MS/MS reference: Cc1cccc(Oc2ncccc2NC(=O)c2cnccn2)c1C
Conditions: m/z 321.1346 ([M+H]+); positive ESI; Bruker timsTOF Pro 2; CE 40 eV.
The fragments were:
# mz	Relative intensity	label
77.0385	0.09	C6H5+
79.0290	0.44	C4H3N2+
79.0542	0.08	C6H7+
103.0545	0.10	C8H7+
105.0702	0.30	C8H9+
143.0854	0.07
170.0970	0.08	C12H12N+
197.1073	0.11	C13H13N2+
199.0620	0.21	C10H7N4O+
241.0976	0.34	C14H13N2O2+
275.1295	0.09	C17H15N4+
303.1244	1.00	C18H15N4O+
Collision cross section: 178.3
